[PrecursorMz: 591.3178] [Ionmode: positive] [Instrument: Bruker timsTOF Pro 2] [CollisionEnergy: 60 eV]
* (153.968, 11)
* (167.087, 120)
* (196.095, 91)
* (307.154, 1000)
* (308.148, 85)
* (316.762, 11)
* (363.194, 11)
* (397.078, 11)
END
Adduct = [2M+Na]+
Formula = C16H20N4O
Smiles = Cc1ccc(C2CCCN2C(=O)Cc2nc[nH]n2)cc1C
